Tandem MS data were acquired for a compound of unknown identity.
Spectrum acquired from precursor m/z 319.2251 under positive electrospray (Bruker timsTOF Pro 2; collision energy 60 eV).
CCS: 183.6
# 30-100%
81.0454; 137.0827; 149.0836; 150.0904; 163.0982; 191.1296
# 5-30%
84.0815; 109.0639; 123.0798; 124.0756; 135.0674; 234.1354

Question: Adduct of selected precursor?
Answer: [M+H]+
Question: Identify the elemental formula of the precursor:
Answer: C16H27N6O+
Question: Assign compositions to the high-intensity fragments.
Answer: 191.1296 C10H15N4+; 163.0982 C8H11N4+; 149.0836 C7H9N4+; 137.0827 C6H9N4+; 81.0454 C4H5N2+
Question: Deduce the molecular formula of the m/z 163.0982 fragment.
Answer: C8H11N4+
Question: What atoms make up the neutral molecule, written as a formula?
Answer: C16H26N6O
Question: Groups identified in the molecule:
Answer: aniline nitrogen; urea; pyrrolidine; pyrimidine; prenyl
Question: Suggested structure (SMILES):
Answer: CNc1cc(N2CCCC2CNC(=O)NCC=C(C)C)ncn1
Question: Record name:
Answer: 1-({1-[6-(methylamino)pyrimidin-4-yl]pyrrolidin-2-yl}methyl)-3-(3-methylbut-2-en-1-yl)urea
